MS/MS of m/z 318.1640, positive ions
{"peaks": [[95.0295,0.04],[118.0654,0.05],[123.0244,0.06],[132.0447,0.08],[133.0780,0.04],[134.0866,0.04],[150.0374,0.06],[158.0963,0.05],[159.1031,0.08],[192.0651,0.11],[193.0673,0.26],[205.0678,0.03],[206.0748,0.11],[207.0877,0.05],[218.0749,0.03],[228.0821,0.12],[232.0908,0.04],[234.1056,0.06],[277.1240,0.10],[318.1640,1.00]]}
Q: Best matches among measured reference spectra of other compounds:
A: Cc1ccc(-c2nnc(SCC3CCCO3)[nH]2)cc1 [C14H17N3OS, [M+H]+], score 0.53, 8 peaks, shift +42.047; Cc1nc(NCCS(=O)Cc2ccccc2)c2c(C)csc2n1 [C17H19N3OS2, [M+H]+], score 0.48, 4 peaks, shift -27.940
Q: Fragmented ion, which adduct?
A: [M+H]+
Q: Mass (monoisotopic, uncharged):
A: 317.1562
Q: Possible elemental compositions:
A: C17H23N3OS (+1.7 ppm), C11H25F2N3O3S (-5.5 ppm), C13H23N3O6 (-6.2 ppm); 30 CHNOPSFCl formulas within 10 ppm
Q: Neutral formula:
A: C17H23N3OS
Q: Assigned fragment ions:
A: 277.1240 C14H19N3OS+, 234.1056 C12H16N3S+, 206.0748 C10H12N3S+, 150.0374 C8H8NS+, 118.0654 C8H8N+
Q: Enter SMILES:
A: c1(C)c(-c2csc(NCC3CCCO3)n2)cc(C)n1CC=C
Q: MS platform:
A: Bruker timsTOF Pro 2
Q: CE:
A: 20/40/60 eV combined
Q: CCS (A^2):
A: 177.3
